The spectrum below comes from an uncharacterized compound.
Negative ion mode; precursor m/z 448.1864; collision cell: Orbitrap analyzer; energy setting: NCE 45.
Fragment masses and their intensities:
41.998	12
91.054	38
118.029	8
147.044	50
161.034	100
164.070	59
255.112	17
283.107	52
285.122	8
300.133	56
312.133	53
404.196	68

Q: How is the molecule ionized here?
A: [M-H]-
Q: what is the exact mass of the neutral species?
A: 449.1951
Q: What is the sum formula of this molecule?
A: C25H27N3O5
Q: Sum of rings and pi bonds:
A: 14
Q: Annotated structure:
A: O=C(NC(Cc1ccccc1)C(=O)O)C1CCC(Cn2c(=O)[nH]c3ccccc3c2=O)CC1
